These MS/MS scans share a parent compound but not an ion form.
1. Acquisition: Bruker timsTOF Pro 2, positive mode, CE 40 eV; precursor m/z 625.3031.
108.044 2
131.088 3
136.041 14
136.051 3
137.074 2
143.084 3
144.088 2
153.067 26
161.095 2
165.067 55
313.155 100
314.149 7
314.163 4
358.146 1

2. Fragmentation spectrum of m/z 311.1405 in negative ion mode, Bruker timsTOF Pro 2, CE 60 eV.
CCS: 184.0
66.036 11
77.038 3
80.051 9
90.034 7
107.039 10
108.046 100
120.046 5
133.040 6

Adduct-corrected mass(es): 312.1479 from 625.3031 as [2M+H]+, 312.1478 from 311.1405 as [M-H]-.
FORMULA: C18H20N2O3
FRAGMENTS: from the [M-H]- precursor, 108.046 C6H6NO-, 107.039 C6H5NO-, 90.034 C6H4N-, 80.051 C5H6N-, 66.036 C4H4N-
SMILES: Cc1cc(C(=O)NCC2CCOC2c2ccccc2)cc(O)n1
